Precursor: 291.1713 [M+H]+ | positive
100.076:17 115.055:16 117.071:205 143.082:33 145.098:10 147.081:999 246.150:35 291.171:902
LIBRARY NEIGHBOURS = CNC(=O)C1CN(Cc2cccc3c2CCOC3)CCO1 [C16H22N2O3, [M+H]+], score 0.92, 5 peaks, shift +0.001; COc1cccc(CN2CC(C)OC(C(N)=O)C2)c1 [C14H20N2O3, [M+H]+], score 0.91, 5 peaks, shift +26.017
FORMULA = C16H22N2O3
NEUTRAL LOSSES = CH3NO (formamide (or NH3 + CO)) to 246.150
RDBE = 7
GROUPS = amide; tertiary amine; benzene ring; morpholine
SMILES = CC1CN(Cc2cccc3c2CCOC3)CC(C(N)=O)O1
NAME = 4-[(3,4-dihydro-1H-2-benzopyran-5-yl)methyl]-6-methylmorpholine-2-carboxamide
INSTRUMENT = Bruker timsTOF Pro 2
COLLISION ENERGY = 20 eV
